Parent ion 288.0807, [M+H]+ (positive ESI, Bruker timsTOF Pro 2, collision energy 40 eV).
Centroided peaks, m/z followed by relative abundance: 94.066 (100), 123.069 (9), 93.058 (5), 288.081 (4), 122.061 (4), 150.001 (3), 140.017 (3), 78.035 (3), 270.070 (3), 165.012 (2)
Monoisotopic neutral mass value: 287.0728. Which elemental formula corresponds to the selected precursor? C14H14N3O2S+. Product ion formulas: 123.069 C7H9NO+; 94.066 C6H8N+; 93.058 C6H7N+. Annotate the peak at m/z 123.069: C7H9NO+. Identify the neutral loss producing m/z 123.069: C7H5N2OS. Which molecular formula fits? C14H13N3O2S. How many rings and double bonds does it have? 10. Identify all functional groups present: pyridine, thiophene, pyrimidine. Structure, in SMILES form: O=c1cc(Cn2cnc3c(C)csc3c2=O)ccn1C.
